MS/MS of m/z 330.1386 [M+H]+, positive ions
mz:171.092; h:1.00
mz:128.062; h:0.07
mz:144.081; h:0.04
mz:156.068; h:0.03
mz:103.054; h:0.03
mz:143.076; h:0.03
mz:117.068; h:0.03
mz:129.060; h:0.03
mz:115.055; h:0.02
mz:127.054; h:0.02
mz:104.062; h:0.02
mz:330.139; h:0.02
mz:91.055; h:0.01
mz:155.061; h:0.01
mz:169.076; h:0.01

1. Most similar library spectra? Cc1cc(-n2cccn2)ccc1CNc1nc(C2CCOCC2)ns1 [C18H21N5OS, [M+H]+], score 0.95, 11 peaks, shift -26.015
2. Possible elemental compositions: C10H18F3N5O4 (+0.7 ppm), C16H19N5OS (+0.9 ppm), C13H26ClFNO3P (-2.9 ppm), C10H22Cl2FN7 (+4.7 ppm), C13H25F2NO2S2 (+5.6 ppm); 43 CHNOPSFCl formulas within 10 ppm
3. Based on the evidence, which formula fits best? C16H19N5OS
4. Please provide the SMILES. COCCc1nsc(NCc2ccc(-n3cccn3)cc2C)n1
5. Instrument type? Bruker timsTOF Pro 2
6. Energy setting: 20/40/60 eV combined
7. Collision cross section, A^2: 180.3
